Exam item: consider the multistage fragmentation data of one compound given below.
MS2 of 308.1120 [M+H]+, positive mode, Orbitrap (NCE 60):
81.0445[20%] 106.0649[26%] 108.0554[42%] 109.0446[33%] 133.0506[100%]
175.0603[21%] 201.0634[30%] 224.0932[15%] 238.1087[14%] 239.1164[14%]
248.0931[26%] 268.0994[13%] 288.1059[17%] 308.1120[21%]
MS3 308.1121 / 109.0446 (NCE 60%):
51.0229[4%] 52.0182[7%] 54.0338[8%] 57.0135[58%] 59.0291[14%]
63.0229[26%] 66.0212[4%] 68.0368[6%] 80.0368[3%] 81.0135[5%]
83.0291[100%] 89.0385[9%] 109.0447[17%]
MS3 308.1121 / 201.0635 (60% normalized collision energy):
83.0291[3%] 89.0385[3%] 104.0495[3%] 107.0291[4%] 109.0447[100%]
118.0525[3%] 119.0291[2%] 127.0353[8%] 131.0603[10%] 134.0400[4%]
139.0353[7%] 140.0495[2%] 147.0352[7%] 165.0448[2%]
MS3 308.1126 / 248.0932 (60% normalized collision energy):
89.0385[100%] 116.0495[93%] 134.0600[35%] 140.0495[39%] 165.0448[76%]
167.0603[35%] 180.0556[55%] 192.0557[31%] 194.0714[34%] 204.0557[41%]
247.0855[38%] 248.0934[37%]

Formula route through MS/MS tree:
C14H13F3N5+, minus F3H3 gives C14H10N5+
Which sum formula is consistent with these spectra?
C14H12F3N5
Translate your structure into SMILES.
Cn1ncc2c(Nc3cccc(CC(F)(F)F)c3)ncnc21
